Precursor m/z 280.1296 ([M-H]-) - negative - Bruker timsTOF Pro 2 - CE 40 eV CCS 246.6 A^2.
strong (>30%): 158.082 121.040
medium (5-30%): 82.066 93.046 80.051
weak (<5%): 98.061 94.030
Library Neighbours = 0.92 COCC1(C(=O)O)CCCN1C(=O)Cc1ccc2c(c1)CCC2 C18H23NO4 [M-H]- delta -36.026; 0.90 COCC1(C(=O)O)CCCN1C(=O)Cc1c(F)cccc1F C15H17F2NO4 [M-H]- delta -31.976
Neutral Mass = 281.1376
Candidate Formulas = C14H20FN3S (+2.4 ppm), C13H19N3O4 (-2.4 ppm), C13H22ClF2NO (+3.8 ppm), C11H24FN3S2 (-9.6 ppm); 17 CHNOPSFCl formulas within 10 ppm
Formula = C13H19N3O4
Fragments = 158.082 C7H12NO3-, 121.040 C6H5N2O-, 93.046 C5H5N2-, 82.066 C5H8N-, 80.051 C5H6N-
Smiles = COCC1(C(=O)O)CCCN1C(=O)Cc1ccnn1C
